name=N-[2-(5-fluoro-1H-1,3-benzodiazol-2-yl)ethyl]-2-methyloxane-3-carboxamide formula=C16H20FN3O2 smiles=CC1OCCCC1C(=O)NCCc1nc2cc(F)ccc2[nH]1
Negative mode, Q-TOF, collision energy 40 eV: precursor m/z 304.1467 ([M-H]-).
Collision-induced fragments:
(148.0440,7); (149.0522,100); (161.0508,3); (178.0794,28)
CCS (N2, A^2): 192.6
